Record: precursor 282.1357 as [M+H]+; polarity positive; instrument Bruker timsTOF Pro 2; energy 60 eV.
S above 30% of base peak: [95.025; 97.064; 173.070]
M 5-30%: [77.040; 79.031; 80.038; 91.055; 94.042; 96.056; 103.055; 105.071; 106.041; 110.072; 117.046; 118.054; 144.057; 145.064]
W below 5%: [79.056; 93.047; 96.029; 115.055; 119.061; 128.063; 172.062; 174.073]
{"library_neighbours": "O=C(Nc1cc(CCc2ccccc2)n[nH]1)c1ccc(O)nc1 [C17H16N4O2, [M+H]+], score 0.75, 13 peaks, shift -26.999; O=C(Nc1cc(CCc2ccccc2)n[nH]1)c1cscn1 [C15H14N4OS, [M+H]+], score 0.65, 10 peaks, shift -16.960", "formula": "C15H15N5O", "fragments": "106.041 C5H4N3+, 105.071 C8H9+, 96.056 C4H6N3+, 95.025 C4H3N2O+, 94.042 C4H4N3+, 91.055 C7H7+, 80.038 C4H4N2+, 79.031 C4H3N2+", "smiles": "O=C(Nc1cc(CCc2ccccc2)n[nH]1)c1cc[nH]n1"}
